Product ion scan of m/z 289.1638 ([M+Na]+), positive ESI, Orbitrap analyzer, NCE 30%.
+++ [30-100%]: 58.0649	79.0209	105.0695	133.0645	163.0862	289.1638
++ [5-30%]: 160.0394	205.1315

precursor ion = C13H22N4NaO2+
fragments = 205.1315 C10H18N2NaO+; 58.0649 C3H8N+
formula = C13H22N4O2
groups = urea
smiles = n1c(C(C)(C)NC(=O)NCC2CCCC2)noc1C
